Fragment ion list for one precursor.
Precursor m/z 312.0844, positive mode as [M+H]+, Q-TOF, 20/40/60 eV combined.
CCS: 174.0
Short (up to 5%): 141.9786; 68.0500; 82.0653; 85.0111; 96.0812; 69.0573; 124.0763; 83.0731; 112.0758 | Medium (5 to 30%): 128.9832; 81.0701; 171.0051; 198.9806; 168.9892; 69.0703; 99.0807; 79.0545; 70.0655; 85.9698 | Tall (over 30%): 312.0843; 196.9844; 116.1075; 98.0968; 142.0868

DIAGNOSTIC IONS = 70.0655 = pyrrolinium (proline/pyrrolidine immonium)
FORMULA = C13H17N3O2S2
SMILES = Cc1cc2sc(NC(=O)N3CCC(C(C)O)C3)nc2s1
